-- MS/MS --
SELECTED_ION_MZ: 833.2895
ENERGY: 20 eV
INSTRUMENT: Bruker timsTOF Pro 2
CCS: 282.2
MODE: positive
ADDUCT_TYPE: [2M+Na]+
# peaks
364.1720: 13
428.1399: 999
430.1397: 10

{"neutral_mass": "405.1489", "formula": "C23H20FN3O3"}
